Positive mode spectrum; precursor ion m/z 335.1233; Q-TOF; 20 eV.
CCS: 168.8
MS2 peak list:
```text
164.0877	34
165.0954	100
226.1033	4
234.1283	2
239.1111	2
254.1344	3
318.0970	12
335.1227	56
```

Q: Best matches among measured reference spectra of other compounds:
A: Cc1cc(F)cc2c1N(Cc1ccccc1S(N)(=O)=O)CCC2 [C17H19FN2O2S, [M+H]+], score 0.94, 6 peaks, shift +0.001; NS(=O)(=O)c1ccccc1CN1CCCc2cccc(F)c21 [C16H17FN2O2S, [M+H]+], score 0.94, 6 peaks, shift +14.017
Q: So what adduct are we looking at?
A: [M+H]+
Q: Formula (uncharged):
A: C17H19FN2O2S
Q: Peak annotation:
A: 318.0970 C17H17FNO2S+, 254.1344 C17H17FN+, 226.1033 C15H13FN+, 164.0877 C10H11FN+
Q: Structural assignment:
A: Cc1cc(F)c2c(c1)CCCN2Cc1ccccc1S(N)(=O)=O
